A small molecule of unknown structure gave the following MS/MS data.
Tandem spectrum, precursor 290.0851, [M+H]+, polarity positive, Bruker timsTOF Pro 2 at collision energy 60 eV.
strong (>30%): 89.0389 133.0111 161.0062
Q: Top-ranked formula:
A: C15H15NO3S
Q: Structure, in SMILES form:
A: O=C(O)C1CCN(C(=O)c2csc3ccccc23)CC1
